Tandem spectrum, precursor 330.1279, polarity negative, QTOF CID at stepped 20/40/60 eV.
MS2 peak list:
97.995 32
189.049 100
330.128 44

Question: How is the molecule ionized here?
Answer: [M-H]-
Question: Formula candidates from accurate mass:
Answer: C17H21N3O2S (-0.8 ppm), C12H24F2NO5P (-2.5 ppm), C11H26ClN3O4S (+5.8 ppm), C14H22ClF4NO (+7.8 ppm); 54 CHNOPSFCl formulas within 10 ppm
Question: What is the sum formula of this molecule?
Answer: C17H21N3O2S
Question: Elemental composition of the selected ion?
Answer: C17H20N3O2S-
Question: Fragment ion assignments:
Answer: 189.049 C10H9N2S-, 97.995 C3H2N2S-
Question: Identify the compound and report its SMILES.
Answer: O=C(Nc1nc(Cc2ccccc2)cs1)NC1CCC(O)CC1
